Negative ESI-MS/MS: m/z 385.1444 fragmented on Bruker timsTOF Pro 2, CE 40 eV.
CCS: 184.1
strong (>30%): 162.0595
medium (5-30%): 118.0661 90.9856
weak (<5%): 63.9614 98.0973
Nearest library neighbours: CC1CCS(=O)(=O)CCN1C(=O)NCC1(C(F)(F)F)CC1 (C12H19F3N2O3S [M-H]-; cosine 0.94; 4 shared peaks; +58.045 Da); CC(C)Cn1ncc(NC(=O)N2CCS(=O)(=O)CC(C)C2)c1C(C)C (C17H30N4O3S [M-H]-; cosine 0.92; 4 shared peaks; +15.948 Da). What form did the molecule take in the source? [M+HCOO]-. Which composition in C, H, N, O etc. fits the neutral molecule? C16H24N2O4S. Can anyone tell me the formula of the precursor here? C17H25N2O6S-. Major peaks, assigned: 162.0595 C6H12NO2S-, 118.0661 C8H8N-, 98.0973 C6H12N-, 90.9856 C2H3O2S-, 63.9614 O2S-. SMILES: COC(CNC(=O)N1CCS(=O)(=O)CCC1C)c1ccccc1.
